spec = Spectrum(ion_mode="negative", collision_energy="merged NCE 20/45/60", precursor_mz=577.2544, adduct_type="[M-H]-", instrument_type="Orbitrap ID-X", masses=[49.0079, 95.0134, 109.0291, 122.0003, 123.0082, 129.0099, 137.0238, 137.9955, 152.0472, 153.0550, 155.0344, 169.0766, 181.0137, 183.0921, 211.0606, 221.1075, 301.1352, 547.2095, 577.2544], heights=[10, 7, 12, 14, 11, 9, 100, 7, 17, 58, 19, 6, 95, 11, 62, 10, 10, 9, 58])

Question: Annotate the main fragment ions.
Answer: 211.0606 C10H11O5-, 153.0550 C8H9O3-, 137.0238 C7H5O3-
Question: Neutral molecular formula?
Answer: C32H38N2O8
Question: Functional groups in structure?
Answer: ester; methoxy; tertiary amine; benzene ring; indole; piperidine
Question: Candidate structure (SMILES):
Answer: COC(=O)C1C2CC3c4[nH]c5ccccc5c4CCN3CC2CC(OC(=O)c2cc(OC)c(OC)c(OC)c2)C1OC
Question: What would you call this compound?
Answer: Deserpidine
